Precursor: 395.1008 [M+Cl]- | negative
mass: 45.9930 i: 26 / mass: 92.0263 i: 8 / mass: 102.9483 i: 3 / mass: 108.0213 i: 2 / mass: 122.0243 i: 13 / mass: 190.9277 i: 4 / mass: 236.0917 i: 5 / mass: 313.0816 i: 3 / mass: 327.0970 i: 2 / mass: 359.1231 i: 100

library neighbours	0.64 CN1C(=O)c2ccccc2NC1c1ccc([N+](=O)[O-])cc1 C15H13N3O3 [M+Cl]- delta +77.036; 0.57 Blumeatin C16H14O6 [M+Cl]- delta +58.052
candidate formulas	C17H15F3N6 (+1.0 ppm), C18H20N2O6 (-2.0 ppm), C24H18F2O (-3.3 ppm); 45 CHNOPSFCl formulas within 5 ppm
formula	C18H20N2O6
neutral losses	ClH (hydrogen chloride) to 359.1231
class	Pyridines and derivatives / Hydropyridines
smiles	CCOC(=O)C1=C(C)NC(C)=C(C(=O)OC)C1c1cccc([N+](=O)[O-])c1
name	nitrendipine
instrument	Orbitrap ID-X
collision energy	NCE 20/60 merged
